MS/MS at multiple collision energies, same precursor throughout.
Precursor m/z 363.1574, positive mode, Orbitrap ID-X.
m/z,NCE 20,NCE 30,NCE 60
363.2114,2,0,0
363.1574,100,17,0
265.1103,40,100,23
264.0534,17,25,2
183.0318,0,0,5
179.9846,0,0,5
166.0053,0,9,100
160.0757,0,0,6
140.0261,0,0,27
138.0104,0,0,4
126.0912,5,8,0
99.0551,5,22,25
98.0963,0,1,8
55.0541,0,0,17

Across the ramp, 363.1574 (C18H24ClN4O2+) is the base peak at the low end and 166.0053 (C8H5ClNO+) at the high end.
Q: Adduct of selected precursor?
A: [M+H]+
Q: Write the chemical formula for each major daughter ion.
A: 265.1103 C14H18ClN2O+, 264.0534 C12H11ClN3O2+, 166.0053 C8H5ClNO+, 140.0261 C7H7ClN+, 99.0551 C4H7N2O+, 55.0541 C4H7+
Q: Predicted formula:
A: C18H23ClN4O2
Q: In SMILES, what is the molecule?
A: CCc1nnc(CNc2ccc(C(=O)N3CCCCC3C)c(Cl)c2)o1
